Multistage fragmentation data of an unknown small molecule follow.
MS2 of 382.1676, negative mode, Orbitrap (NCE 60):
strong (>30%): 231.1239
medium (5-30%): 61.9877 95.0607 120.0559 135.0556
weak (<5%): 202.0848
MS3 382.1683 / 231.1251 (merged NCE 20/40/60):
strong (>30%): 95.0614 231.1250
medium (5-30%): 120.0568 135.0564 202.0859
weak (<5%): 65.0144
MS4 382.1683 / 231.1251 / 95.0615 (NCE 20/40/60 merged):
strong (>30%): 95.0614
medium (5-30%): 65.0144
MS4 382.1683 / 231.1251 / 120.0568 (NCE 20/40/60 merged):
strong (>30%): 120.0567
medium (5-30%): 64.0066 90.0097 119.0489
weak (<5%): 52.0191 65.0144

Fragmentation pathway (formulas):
C20H21FN5O2-, minus C8H6FNO gives C12H15N4O-, minus C7H8N2O gives C5H7N2-
Precursor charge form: [M-H]-
Determine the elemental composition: C20H22FN5O2
Molecular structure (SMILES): CCCc1cc(=O)n(CC(=O)Nc2cccc(F)c2)c(-n2nc(C)cc2C)n1
